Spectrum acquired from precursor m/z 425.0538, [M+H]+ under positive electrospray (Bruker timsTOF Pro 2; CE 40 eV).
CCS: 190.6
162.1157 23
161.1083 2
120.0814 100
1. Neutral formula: C18H21BrN2O3S
2. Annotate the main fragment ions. 162.1157 C10H14N2+, 120.0814 C8H10N+
3. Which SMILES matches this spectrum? COc1cc(C)c(Br)cc1S(=O)(=O)N1CCN(c2ccccc2)CC1
